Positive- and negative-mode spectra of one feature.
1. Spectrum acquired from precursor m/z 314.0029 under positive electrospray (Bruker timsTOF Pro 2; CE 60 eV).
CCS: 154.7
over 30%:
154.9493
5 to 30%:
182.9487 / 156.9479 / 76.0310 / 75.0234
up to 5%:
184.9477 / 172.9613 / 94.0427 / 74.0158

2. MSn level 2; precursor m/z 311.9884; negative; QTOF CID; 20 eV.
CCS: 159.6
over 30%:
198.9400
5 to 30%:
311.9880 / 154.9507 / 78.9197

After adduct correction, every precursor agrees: 312.9956 from 314.0029 as [M+H]+; 312.9957 from 311.9884 as [M-H]-.
1. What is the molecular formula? C12H12BrNO4
2. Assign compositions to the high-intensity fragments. from the [M-H]- precursor, 154.9507 C6H4Br-, 78.9197 Br-
3. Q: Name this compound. 4-(2-bromobenzoyl)morpholine-3-carboxylic acid
4. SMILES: O=C(O)C1COCCN1C(=O)c1ccccc1Br
